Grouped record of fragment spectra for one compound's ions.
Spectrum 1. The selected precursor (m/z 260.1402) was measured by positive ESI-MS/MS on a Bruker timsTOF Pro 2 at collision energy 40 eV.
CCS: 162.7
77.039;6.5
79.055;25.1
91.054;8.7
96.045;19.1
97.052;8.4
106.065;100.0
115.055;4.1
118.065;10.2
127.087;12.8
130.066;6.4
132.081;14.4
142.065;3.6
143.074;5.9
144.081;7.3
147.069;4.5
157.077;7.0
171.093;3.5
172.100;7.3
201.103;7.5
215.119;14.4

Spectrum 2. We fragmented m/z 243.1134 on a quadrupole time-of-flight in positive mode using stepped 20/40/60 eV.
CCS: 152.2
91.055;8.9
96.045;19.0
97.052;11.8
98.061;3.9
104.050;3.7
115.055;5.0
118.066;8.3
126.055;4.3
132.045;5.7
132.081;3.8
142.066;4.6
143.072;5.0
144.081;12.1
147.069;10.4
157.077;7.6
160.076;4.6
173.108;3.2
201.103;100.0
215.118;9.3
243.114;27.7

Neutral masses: 259.1329 from 260.1402 as [M+H]+, 259.1327 from 243.1134 as [M+H-NH3]+.
- Chemical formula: C14H17N3O2
- Peak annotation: from the [M+H-NH3]+ precursor, 201.103 C12H13N2O+; 147.069 C9H9NO+; 144.081 C10H10N+; 97.052 C5H7NO+; 96.045 C5H6NO+
- Structure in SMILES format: Cc1cc(CN(C)C(=O)C(N)c2ccccc2)no1
